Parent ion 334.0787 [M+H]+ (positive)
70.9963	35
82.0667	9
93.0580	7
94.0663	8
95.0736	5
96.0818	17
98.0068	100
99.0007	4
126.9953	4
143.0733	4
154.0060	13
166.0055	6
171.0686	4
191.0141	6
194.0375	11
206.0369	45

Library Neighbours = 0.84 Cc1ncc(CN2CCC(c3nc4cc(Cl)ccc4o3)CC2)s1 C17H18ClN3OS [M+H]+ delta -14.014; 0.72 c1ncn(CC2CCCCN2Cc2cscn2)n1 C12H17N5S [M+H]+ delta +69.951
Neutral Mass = 333.0703
Candidate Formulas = C16H16ClN3OS (+3.5 ppm), C13H12ClN7O2 (-8.0 ppm), C14H15F3NO3P (-8.2 ppm), C10H21ClNO7P (-9.0 ppm), C16H13F2N3OS (-10.0 ppm); 80 CHNOPSFCl formulas within 10 ppm
Formula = C16H16ClN3OS
Smiles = c12cc(Cl)ccc1oc(C1CCN(Cc3cscn3)CC1)n2
Name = 5-chloro-2-{1-[(1,3-thiazol-4-yl)methyl]piperidin-4-yl}-1,3-benzoxazole
Instrument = Bruker timsTOF Pro 2
Collision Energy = 60 eV
Ccs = 175.5
